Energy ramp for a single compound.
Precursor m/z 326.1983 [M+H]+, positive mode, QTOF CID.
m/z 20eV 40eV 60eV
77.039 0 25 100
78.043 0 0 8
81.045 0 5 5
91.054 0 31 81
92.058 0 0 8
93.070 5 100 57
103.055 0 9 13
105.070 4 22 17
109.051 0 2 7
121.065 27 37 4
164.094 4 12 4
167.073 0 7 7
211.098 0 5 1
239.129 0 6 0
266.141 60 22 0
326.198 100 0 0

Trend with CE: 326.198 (C18H24N5O+) dominant early, 77.039 (C6H5+) dominant late.
formula: C18H23N5O
smiles: Cc1nc2ncnn2c(NCc2ccccc2COC(C)C)c1C
